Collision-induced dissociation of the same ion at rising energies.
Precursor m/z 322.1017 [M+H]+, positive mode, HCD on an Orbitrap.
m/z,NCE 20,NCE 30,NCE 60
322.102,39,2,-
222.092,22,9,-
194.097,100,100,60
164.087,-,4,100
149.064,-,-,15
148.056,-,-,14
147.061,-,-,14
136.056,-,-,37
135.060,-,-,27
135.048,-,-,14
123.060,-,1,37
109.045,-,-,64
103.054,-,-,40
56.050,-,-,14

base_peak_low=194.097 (C11H13FNO+); base_peak_high=164.087 (C10H11FN+)
{"fragments": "222.092 C12H13FNO2+; 194.097 C11H13FNO+; 164.087 C10H11FN+; 148.056 C9H7FN+; 147.061 C10H8F+; 136.056 C8H7FN+; 135.060 C9H8F+; 123.060 C8H8F+", "formula": "C15H16FN3O2S", "smiles": "O=C(CN1CCOC(c2cccc(F)c2)C1)Nc1nccs1"}
